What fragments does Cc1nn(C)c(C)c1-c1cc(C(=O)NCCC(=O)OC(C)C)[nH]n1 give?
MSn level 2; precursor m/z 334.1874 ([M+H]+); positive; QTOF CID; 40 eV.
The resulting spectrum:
Product m/z    rel_int        ion
79.0545        3
106.0660       5
131.0614       3
132.0689       9
147.0926       30
175.0876       8
203.0935       100            C10H11N4O+
292.1407       3              C13H18N5O3+
